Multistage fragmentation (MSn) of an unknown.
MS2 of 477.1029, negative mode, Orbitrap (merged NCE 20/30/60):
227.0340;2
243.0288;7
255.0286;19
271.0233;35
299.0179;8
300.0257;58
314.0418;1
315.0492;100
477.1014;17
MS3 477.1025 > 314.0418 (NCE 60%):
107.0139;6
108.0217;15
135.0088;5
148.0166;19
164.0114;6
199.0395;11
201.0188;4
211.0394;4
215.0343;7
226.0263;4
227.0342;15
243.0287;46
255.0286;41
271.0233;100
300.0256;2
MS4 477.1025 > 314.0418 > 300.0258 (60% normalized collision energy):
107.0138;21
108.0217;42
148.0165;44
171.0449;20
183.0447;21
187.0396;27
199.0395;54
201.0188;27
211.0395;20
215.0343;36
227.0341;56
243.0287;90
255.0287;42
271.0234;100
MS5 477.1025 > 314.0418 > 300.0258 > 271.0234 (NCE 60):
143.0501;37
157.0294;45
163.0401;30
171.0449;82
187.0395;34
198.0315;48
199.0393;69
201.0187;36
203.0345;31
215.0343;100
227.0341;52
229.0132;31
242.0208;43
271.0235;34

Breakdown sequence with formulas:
C22H21O12- -(C6H11O5)-> C16H10O7- -(CH2)-> C15H8O7- -(CHO)-> C14H7O6-
- Ion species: [M-H]-
- Which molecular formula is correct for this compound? C22H22O12
- Compound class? Flavonoid glycosides
- SMILES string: COc1c(-c2ccc(O)c(OC3OC(CO)C(O)C(O)C3O)c2)oc2cc(O)cc(O)c2c1=O
